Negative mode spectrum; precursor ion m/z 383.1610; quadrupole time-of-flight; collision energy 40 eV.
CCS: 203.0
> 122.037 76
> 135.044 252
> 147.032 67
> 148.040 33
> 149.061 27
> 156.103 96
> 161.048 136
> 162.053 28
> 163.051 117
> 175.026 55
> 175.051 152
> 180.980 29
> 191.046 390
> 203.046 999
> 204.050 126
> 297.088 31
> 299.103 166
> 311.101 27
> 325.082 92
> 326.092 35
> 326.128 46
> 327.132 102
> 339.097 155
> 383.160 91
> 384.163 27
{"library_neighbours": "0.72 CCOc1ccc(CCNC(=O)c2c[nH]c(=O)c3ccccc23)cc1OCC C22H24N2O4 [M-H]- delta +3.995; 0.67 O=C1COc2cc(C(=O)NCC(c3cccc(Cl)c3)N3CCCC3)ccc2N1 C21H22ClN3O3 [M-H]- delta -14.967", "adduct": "[M-H]-", "neutral_mass": "384.1685", "formula": "C21H24N2O5", "fragments": "203.046 C10H7N2O3-, 191.046 C9H7N2O3-, 135.044 C8H7O2-", "name": "N-[2-(3,4-diethoxyphenyl)ethyl]-3-oxo-3,4-dihydro-2H-1,4-benzoxazine-7-carboxamide", "smiles": "c1(OCC)ccc(CCNC(=O)c2ccc3c(c2)OCC(=O)N3)cc1OCC"}
